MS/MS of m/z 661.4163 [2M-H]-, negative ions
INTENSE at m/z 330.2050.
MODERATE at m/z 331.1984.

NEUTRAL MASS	331.2121
FORMULA	C16H25N7O
INSTRUMENT	Bruker timsTOF Pro 2
COLLISION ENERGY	40 eV
CCS	260.9
